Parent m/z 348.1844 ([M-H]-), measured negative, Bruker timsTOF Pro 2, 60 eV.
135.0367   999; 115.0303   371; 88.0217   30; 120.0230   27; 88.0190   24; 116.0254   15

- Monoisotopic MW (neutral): 349.1914
- What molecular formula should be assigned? C17H24FN5O2
- Determine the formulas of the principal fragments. 135.0367 C7H4FN2-, 115.0303 C7H3N2-
- Can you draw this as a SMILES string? CN(CCN1CCOCC1)C(=O)NCCNc1cccc(F)c1C#N
